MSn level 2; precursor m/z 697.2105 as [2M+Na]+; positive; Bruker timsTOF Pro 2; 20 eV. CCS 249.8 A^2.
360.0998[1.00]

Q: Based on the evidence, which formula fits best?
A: C15H19N3O4S
